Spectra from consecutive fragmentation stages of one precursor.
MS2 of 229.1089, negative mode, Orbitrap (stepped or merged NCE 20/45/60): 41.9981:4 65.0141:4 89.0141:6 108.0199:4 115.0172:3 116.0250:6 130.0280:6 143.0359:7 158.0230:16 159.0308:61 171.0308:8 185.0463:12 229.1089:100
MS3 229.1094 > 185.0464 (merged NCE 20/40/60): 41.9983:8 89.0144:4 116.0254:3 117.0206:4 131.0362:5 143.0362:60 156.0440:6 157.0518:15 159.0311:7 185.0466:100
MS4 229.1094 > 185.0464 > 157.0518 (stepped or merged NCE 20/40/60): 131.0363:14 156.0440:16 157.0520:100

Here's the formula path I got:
C12H13N4O- -(C3H8)-> C9H5N4O- -(CO)-> C8H5N4-
How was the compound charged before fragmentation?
[M-H]-
What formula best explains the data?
C12H14N4O
SMILES:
C#Cc1cnc2[nH]c(=O)n(C(CC)CC)c2n1
Name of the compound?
Tirasemtiv
